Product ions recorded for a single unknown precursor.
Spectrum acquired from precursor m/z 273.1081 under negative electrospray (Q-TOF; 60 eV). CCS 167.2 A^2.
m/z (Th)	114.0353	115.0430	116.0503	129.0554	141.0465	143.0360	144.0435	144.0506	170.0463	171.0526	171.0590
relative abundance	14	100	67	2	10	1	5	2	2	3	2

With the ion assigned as [M-H]-, the free molecule has mass 273.1081 + 1.0073 = 274.1154.
Only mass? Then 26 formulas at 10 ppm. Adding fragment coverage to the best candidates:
C7H14F4N6O -4.2 ppm, 91%
C15H18N2OS +5.1 ppm, 94%
C12H14N6O2 -8.9 ppm, 97%
Although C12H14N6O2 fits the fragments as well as C15H18N2OS does, the formula is C15H18N2OS (+5.1 ppm, RDBE 8).
Identify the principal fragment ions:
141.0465 C9H5N2-, loss of C6H12OS
116.0503 C8H6N-, loss of C7H11NOS
115.0430 C8H5N-, loss of C7H12NOS
114.0353 C8H4N-, loss of C7H13NOS
These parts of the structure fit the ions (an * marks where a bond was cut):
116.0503 *c1ccc2[nH]ccc2c1
115.0430 *c1ccc2[nH]ccc2c1
114.0353 *c1ccc2[nH]ccc2c1
So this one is 5-(2,2-dimethylthiomorpholine-4-carbonyl)-1H-indole, C15H18N2OS, with SMILES CC1(C)CN(C(=O)c2ccc3[nH]ccc3c2)CCS1.
Heads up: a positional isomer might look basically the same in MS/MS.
